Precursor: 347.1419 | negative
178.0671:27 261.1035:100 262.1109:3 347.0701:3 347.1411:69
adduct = [M-H]-
candidate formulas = C18H21FN2O4 (+1.8 ppm), C16H26FO5P (-2.9 ppm), C18H24N2O3S (-4.6 ppm), C14H27ClF2O5 (-6.7 ppm), C12H26ClFN2O6 (+8.1 ppm); 68 CHNOPSFCl formulas within 10 ppm
formula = C18H21FN2O4
name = 3-{N-cyclopropyl-1-[2-fluoro-5-(2-oxopyrrolidin-1-yl)phenyl]formamido}-2-methylpropanoic acid
smiles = CC(CN(C(=O)c1cc(N2CCCC2=O)ccc1F)C1CC1)C(=O)O
instrument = Bruker timsTOF Pro 2
collision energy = 20 eV
ccs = 188.1
